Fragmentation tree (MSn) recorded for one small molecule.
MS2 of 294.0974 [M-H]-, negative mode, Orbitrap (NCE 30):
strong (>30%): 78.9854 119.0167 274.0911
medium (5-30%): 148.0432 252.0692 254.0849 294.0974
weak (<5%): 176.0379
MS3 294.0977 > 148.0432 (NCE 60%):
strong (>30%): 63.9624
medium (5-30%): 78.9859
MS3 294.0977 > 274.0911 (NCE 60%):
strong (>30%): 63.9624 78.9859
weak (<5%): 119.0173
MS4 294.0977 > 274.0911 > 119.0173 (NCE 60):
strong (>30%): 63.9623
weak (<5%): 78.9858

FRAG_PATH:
C12H18F2NO3S- -(C7H8F2O)-> C5H10NO2S-
C12H18F2NO3S- -(FH)-> C12H17FNO3S- -(C8H10FNO)-> C4H7O2S-
{"formula": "C12H19F2NO3S", "smiles": "C1C(C(=O)NCC2(S(C)(=O)=O)CC2)CCCC1(F)F"}
